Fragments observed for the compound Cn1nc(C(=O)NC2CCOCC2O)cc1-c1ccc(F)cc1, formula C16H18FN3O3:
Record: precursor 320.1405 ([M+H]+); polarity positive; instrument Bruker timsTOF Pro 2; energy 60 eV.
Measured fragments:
- big peaks [>30%]: 134.0407, 203.0622
- mid-size peaks [5-30%]: 107.0301
- small peaks [<5%]: 146.0409, 160.0441
